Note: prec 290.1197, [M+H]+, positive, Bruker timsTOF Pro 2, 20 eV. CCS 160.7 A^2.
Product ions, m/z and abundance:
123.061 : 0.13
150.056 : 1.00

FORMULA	C16H16FNO3
SMILES	Cc1cc(C)c(C(=O)OCCc2ccccc2F)c(=O)[nH]1
